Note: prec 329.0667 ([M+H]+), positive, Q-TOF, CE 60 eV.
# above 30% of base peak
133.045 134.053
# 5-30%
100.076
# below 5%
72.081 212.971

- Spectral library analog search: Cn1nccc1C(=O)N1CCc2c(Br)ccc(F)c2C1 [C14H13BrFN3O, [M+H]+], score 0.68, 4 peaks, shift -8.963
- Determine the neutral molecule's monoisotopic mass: 328.0587
- So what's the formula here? C14H18BrFN2O
- Which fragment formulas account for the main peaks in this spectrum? 134.053 C9H7F+, 133.045 C9H6F+, 100.076 C5H10NO+
- Functional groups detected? amide, secondary amine, benzene ring, aryl fluoride, aryl bromide
- Elucidated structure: C(C)(C)(CNC1CCc2c(F)cc(Br)cc21)C(N)=O
